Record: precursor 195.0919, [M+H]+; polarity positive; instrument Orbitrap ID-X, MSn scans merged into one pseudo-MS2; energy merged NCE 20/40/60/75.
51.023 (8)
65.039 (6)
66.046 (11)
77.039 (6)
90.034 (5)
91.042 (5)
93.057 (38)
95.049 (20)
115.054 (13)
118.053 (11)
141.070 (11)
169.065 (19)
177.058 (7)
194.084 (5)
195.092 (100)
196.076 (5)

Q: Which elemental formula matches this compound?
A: C13H10N2
Q: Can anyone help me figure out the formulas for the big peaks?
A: 194.084 C13H10N2+; 177.058 C13H7N+; 77.039 C6H5+
Q: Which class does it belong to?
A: Organoheterocyclic compounds > Quinolines and derivatives > Benzoquinolines
Q: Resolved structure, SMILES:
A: Nc1c2ccccc2nc2ccccc12
Q: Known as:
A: aminacrine
